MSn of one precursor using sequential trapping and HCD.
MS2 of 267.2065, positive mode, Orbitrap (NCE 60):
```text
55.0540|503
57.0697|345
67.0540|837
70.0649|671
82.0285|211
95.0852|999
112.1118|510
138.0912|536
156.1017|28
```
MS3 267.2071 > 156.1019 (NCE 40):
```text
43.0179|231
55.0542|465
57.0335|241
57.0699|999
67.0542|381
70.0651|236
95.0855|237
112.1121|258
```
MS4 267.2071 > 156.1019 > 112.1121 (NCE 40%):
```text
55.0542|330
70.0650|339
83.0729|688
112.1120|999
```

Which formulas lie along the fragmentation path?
C15H27N2O2+ -(C7H13N)-> C8H14NO2+ -(CO2)-> C7H14N+
Adduct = [M+H]+
Formula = C15H26N2O2
Smiles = CC1(C)CN(C(=O)NCC2=CCCCC2)CCC1O
